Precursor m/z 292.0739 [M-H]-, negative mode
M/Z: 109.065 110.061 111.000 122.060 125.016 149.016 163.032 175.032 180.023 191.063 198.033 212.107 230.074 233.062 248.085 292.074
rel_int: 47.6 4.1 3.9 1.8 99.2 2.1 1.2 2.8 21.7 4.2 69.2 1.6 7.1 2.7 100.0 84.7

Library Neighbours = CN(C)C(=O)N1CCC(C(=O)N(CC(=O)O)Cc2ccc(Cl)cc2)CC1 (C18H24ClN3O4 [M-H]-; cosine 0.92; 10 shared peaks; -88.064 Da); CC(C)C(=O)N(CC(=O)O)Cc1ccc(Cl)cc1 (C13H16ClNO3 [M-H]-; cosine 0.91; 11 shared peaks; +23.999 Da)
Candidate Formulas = C15H16ClNO3 (-2.4 ppm), C10H13F2N3O5 (-3.9 ppm), C11H12ClN7O (+6.8 ppm), C11H17F2N3S2 (-6.9 ppm), C7H14F3N3O6 (-7.8 ppm); 43 CHNOPSFCl formulas within 10 ppm
Formula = C15H16ClNO3
Fragments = 248.085 C14H15ClNO-, 198.033 C9H9ClNO2-, 180.023 C9H7ClNO-, 125.016 C7H6Cl-, 109.065 C7H9O-
Neutral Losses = CO2 (carbon dioxide) to 248.085
Groups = carboxylic acid; amide; benzene ring; aryl chloride
Smiles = O=C(O)CN(Cc1ccc(Cl)cc1)C(=O)C1CC=CC1
Instrument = Bruker timsTOF Pro 2
Collision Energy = 20 eV
Ccs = 184.2
